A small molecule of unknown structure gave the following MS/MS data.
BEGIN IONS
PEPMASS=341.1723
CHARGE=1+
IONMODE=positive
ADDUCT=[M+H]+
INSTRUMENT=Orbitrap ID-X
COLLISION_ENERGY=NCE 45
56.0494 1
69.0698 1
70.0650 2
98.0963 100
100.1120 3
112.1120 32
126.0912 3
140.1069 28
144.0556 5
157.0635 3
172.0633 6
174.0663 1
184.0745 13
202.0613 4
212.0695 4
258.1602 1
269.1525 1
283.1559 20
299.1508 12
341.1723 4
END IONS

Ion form [M+H]+; neutral M computed as 341.1723 - 1.0073 = 340.1650.
For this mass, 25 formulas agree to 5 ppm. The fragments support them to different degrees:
C17H20N6O2 +0.7 ppm, 100%
C14H29FN2O2S2 -1.2 ppm, 92%
C13H25FN2O7 +1.3 ppm, 91%
C14H21FN6O3 -2.6 ppm, 91%
C15H25N4O3P -4.1 ppm, 91%
The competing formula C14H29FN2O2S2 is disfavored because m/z 144.0556, explained by C17H20N6O2 as C8H6N3+, is not a subformula ion of it.
C17H20N6O2 is favoured by the fragmentation data (+0.7 ppm; RDBE 11).
Here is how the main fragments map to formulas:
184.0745 C10H8N4+, loss of C7H13N2O2
172.0633 C10H8N2O+, loss of C7H13N4O
144.0556 C8H6N3+, loss of C9H15N3O2
140.1069 C8H14NO+, loss of C9H7N5O
112.1120 C7H14N+, loss of C10H7N5O2
98.0963 C6H12N+, loss of C11H9N5O2
Taken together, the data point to 4-{1-[2-(3-methylpiperidin-1-yl)-2-oxoethyl]-1H-benzimidazol-2-yl}-1,2,5-oxadiazol-3-amine (C17H20N6O2; CC1CCCN(C(=O)Cn2c(-c3nonc3N)nc3ccccc32)C1).
